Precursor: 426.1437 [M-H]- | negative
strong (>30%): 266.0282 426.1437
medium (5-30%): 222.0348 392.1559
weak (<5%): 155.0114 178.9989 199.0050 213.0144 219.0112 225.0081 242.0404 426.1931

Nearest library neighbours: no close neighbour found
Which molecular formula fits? C18H23F6N3S
Annotated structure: C(=S)(NCc1cc(C(F)(F)F)cc(C(F)(F)F)c1)NC1CCCCC1N(C)C
What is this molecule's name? 1-(3,5-Bis(trifluoromethyl)benzyl)-3-((1S,2S)-2-(dimethylamino)cyclohexyl)thiourea
MS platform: Orbitrap ID-X, MSn scans merged into one pseudo-MS2
Energy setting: stepped or merged NCE 20/30/40/60
